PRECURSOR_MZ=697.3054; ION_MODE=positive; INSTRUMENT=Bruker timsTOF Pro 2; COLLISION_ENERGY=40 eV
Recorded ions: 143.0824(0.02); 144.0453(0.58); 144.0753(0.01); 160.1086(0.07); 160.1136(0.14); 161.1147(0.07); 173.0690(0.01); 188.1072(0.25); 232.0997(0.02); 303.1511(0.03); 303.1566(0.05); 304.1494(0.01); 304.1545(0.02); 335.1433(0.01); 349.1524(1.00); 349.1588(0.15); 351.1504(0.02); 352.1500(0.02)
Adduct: [2M+H]+
Formula: C21H20N2O3
Fragments: 303.1511 C20H19N2O+, 188.1072 C12H14NO+, 160.1136 C11H14N+, 144.0453 C9H6NO+
Smiles: O=C(c1cccc2cc[nH]c12)N1CCC(C(=O)O)(c2ccccc2)CC1
